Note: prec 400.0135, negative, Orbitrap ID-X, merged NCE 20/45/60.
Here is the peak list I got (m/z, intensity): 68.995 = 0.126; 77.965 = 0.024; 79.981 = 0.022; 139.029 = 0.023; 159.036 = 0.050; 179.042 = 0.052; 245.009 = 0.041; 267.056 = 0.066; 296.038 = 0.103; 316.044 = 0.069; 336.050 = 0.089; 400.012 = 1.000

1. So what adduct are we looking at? [M-H]-
2. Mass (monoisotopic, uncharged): 401.0213
3. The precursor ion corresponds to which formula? C16H10ClF3N3O2S-
4. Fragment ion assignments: 68.995 CF3-
5. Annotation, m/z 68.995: CF3-
6. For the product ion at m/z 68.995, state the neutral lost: C15H10ClN3O2S
7. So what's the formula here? C16H11ClF3N3O2S
8. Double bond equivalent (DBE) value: 11
9. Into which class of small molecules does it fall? Pyrazoles
10. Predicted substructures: sulfonamide; benzene ring; pyrazole; trifluoromethyl; aryl chloride
11. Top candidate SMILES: c1cc(-c2cc(C(F)(F)F)nn2-c2ccc(S(N)(=O)=O)cc2)ccc1Cl
